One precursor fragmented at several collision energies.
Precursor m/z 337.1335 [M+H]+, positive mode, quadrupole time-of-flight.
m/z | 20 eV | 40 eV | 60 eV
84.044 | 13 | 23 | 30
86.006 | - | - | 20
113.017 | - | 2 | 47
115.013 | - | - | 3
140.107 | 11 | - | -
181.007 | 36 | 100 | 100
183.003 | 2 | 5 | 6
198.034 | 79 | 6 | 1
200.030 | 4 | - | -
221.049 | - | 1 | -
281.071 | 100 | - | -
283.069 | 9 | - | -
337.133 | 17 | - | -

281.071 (C11H13N4O3S+) rules the low-energy spectrum, and 181.007 (C7H5N2O2S+) rules the high-energy one.
1. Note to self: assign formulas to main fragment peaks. 281.071 C11H13N4O3S+; 181.007 C7H5N2O2S+; 140.107 C8H14NO+; 113.017 C4H5N2S+; 84.044 C4H6NO+
2. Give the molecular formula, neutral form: C15H20N4O3S
3. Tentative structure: CC(C)(C)N1CC(NC(=O)c2cnc3n(c2=O)CCS3)CC1=O
